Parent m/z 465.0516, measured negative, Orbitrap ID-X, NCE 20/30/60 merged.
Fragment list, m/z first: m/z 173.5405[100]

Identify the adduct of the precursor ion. [M-H]-. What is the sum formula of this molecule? C22H18N4O2S3.
